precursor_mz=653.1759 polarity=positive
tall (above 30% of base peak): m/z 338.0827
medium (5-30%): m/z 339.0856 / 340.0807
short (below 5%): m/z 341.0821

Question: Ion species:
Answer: [2M+Na]+
Question: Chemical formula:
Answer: C17H17NO3S
Question: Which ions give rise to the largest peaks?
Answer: 338.0827 C17H17NNaO3S+
Question: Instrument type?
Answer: Bruker timsTOF Pro 2
Question: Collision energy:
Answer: 20 eV
Question: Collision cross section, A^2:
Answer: 244.1
